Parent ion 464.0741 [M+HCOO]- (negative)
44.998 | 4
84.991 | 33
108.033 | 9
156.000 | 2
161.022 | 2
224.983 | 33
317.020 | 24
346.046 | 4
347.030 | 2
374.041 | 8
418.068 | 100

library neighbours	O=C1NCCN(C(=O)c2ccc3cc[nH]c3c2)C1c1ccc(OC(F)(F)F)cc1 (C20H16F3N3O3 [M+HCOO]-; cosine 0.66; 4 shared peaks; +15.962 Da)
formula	C16H16F3N3O5S
fragments	418.068 C16H15F3N3O5S-, 224.983 C7H4F3O3S-, 84.991 CF3O-
neutral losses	CH2O2 (formic acid from the adduct) to 418.068
smiles	CC(O)CNC(=O)c1ncc(S(=O)(=O)c2ccc(OC(F)(F)F)cc2)cc1N
instrument	Orbitrap ID-X, MSn scans merged into one pseudo-MS2
collision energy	stepped or merged NCE 15/20/40/60
